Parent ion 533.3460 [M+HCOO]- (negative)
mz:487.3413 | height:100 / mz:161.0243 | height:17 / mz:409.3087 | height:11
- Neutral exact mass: 488.3502
- what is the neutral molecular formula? C30H48O5
- What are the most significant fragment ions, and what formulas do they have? 487.3413 C30H47O5-, 409.3087 C28H41O2-
- Assign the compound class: Lipids and lipid-like molecules > Prenol lipids > Triterpenoids
- Functional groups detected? carboxylic acid; alcohol
- Structural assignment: CC1(C)CCC2(C(=O)O)CCC3(C)C(=CCC4C5(C)CC(O)C(O)C(C)(CO)C5CCC43C)C2C1
- Which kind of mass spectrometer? Orbitrap ID-X
- Collision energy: NCE 60%
